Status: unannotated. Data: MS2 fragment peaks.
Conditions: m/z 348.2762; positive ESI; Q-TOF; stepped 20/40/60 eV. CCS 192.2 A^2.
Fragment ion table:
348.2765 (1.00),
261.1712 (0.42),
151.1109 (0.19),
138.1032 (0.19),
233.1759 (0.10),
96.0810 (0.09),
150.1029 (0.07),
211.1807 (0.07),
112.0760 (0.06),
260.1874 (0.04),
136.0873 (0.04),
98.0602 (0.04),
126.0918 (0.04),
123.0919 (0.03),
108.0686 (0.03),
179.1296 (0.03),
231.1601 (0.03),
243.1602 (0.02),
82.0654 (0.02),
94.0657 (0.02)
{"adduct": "[M+H]+", "formula": "C19H33N5O", "name": "1-{[2-(dimethylamino)-6-methylpyrimidin-4-yl]methyl}-N-(3-methylbutan-2-yl)piperidine-4-carboxamide", "smiles": "Cc1cc(CN2CCC(C(=O)NC(C)C(C)C)CC2)nc(N(C)C)n1"}
